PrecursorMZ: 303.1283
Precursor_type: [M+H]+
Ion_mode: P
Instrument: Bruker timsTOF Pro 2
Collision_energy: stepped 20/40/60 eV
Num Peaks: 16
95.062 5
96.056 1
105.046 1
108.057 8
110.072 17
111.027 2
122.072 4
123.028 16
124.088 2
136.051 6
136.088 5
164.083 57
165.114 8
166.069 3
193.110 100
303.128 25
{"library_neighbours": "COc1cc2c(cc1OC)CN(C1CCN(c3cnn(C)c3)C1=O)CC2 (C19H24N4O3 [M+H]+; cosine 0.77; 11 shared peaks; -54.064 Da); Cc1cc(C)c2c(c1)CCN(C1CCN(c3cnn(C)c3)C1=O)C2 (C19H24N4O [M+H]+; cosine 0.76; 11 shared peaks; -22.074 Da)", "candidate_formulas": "C16H24Cl2O (+2.0 ppm), C15H18N4OS (+3.0 ppm), C12H14N8O2 (-9.8 ppm); 39 CHNOPSFCl formulas within 10 ppm", "formula": "C15H18N4OS", "smiles": "Cn1cc(N2CCC(N3CCc4sccc4C3)C2=O)cn1", "name": "1-(1-methyl-1H-pyrazol-4-yl)-3-{4H,5H,6H,7H-thieno[3,2-c]pyridin-5-yl}pyrrolidin-2-one"}
